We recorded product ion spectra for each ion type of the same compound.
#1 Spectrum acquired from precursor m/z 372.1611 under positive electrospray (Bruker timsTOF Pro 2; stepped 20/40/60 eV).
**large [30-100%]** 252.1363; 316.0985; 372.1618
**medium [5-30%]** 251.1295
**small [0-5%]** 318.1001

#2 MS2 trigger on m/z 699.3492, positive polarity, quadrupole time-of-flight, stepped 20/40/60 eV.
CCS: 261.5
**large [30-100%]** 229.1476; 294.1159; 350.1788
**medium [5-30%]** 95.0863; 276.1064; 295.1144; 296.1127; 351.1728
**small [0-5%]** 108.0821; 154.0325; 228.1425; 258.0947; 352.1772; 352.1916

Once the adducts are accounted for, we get 349.1719 from 372.1611 as [M+Na]+; 349.1710 from 699.3492 as [2M+H]+.
Give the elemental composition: C19H27NO3S. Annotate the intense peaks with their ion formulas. from the [M+Na]+ precursor, 316.0985 C15H19NNaO3S+; 252.1363 C15H19NNaO+. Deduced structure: O=S(=O)(Cc1cccc(NC(=O)CC2=CCCCC2)c1)C(C)(C)C.
